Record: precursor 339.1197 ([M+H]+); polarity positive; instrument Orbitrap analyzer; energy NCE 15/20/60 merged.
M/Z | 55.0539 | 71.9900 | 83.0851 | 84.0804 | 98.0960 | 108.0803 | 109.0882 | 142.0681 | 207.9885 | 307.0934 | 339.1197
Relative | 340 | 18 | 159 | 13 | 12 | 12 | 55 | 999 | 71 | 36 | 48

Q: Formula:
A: C16H22N2O2S2
Q: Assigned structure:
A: C1Cc2sc(NC(=S)N3CCCC(C)C3)c(C(=O)OC)c2C1
